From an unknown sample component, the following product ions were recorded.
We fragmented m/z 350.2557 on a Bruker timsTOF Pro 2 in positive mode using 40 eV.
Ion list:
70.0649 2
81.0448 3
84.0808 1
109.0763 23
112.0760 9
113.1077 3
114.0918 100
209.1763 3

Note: [M+H]+ assumed; M = 350.2557 - 1.0073 = 349.2484 Da.
Elemental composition C18H31N5O2 (+1.9 ppm, RDBE 6), picked from 12 formulas within 10 ppm.
Which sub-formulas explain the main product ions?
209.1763 C11H21N4+, loss of C7H11NO2
114.0918 C6H12NO+, loss of C12H20N4O
112.0760 C6H10NO+, loss of C12H22N4O
109.0763 C6H9N2+, loss of C12H23N3O2
Substructure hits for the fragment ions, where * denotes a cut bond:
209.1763 *N1CCCN(Cc2nccn2CC)CC1
114.0918 *C(C)N1CCOCC1
112.0760 *C(C)N1CCOCC1
109.0763 *Cc1nccn1CC
Formula C18H31N5O2 - structure CCn1ccnc1CN1CCCN(C(=O)C(C)N2CCOCC2)CC1.
